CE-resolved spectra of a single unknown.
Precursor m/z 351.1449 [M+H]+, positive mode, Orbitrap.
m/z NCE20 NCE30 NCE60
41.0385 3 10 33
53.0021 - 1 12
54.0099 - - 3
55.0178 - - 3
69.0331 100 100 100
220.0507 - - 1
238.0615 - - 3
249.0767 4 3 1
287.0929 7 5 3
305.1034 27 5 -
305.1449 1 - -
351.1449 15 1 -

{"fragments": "305.1034 C17H13N4O2+; 69.0331 C4H5O+; 53.0021 C3HO+; 41.0385 C3H5+", "formula": "C19H18N4O3", "smiles": "C=C(C)C(=O)Nc1cccc(-c2ncnc3[nH]cc(C(=O)OCC)c23)c1", "name": "JAK3-IN-6"}
